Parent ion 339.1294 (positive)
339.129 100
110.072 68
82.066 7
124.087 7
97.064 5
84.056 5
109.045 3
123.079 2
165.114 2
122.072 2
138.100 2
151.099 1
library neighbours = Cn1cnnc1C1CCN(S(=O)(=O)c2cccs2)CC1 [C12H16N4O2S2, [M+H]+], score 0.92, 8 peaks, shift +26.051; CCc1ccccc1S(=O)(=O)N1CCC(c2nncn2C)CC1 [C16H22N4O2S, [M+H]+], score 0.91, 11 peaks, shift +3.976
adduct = [M+H]+
neutral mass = 338.1213
candidate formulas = C9H19ClN8O4 (+1.0 ppm), C15H19FN4O2S (+2.5 ppm), C18H18N4OS (+5.9 ppm), C19H21ClF2O (-8.2 ppm); 72 CHNOPSFCl formulas within 10 ppm
formula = C15H19FN4O2S
precursor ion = C15H20FN4O2S+
fragments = 124.087 C6H10N3+; 110.072 C5H8N3+; 84.056 C3H6N3+; 82.066 C5H8N+
diagnostic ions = 109.045 = fluorobenzyl
groups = sulfonamide, benzene ring, piperidine, aryl fluoride
smiles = Cc1cc(F)cc(S(=O)(=O)N2CCC(c3nncn3C)CC2)c1
name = 1-(3-fluoro-5-methylbenzenesulfonyl)-4-(4-methyl-4H-1,2,4-triazol-3-yl)piperidine
instrument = Bruker timsTOF Pro 2
collision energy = 20/40/60 eV combined
ccs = 177.6
